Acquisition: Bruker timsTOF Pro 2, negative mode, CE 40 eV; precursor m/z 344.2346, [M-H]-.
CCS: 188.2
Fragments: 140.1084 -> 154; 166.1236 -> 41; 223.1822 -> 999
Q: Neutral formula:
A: C20H31N3O2
Q: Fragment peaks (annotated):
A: 223.1822 C13H23N2O-; 166.1236 C10H16NO-; 140.1084 C8H14NO-
Q: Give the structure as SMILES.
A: Cc1ccc(O)c(CN2CCC(NC(=O)CC3CCCCC3)CC2)n1
